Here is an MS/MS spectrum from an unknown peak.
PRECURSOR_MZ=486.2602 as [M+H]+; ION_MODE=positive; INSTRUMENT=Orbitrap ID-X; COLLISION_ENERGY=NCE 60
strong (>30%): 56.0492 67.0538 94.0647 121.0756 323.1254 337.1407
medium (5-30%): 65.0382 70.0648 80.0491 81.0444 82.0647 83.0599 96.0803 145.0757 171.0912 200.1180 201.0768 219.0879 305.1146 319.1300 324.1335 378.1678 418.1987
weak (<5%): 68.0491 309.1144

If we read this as [M+H]+, the neutral should be 486.2602 - 1.0073 = 485.2529 Da.
5 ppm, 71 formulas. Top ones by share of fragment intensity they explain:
C24H35ClF3N5 -0.8 ppm, 98%
C27H39N3OS2 -1.1 ppm, 96%
C27H31N7O2 -2.1 ppm, 100%
Fragment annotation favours C27H31N7O2, with a -2.1 ppm error and RDBE of 16.
What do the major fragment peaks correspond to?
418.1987 C22H24N7O2+, loss of C5H8
378.1678 C19H20N7O2+, loss of C8H12
337.1407 C17H17N6O2+, loss of C10H15N
323.1254 C16H15N6O2+, loss of C11H17N
200.1180 C12H14N3+, loss of C15H18N4O2
121.0756 C7H9N2+, loss of C20H23N5O2
94.0647 C6H8N+, loss of C21H24N6O2
67.0538 C5H7+, loss of C22H25N7O2
56.0492 C3H6N+, loss of C24H26N6O2
Substructures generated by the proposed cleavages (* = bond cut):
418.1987 *n1c(=O)c(C(C)=O)c(C)c2cnc(Nc3ccc(N4CCN(CC#C)CC4)cn3)nc21
378.1678 *N1CCN(c2ccc(Nc3ncc4c(C)c(C(C)=O)c(=O)n(*)c4n3)nc2)CC1
200.1180 *c1ccc(N2CCN(CC#C)CC2)cn1
121.0756 *N1CCN(CC#C)CC1
Solution: Palbociclib-propargyl (C27H31N7O2), SMILES C#CCN1CCN(c2ccc(Nc3ncc4c(C)c(C(C)=O)c(=O)n(C5CCCC5)c4n3)nc2)CC1.
